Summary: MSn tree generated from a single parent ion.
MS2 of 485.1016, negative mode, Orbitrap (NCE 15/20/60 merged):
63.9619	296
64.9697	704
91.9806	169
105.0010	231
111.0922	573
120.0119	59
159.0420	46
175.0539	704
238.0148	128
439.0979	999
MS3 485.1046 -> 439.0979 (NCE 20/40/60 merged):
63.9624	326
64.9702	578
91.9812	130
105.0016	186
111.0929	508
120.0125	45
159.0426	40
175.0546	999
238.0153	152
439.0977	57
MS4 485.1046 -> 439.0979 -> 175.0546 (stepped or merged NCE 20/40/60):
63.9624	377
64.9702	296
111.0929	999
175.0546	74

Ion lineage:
C18H24F3N2O6S2- -(CH2O2)-> C17H22F3N2O4S2- -(C11H11F3O2S)-> C6H11N2O2S-
Adduct: [M+HCOO]-
Formula: C17H23F3N2O4S2
Smiles: O=S(=O)(Cc1ccc(C(F)(F)F)cc1)NCC1CCN(S(=O)(=O)C2CC2)CC1
